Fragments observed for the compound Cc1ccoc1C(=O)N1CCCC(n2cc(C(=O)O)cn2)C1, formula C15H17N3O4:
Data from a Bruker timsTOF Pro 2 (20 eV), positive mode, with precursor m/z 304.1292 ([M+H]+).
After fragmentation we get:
109.029 26% <C6H5O2+>; 109.076 2% <C6H9N2+>; 138.055 3% <C7H8NO2+>; 178.098 3% <C9H12N3O+>; 192.103 100% <C11H14NO2+>; 222.088 46% <C10H12N3O3+>; 286.119 38% <C15H16N3O3+>; 304.130 47% <C15H18N3O4+>
CCS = 168.1
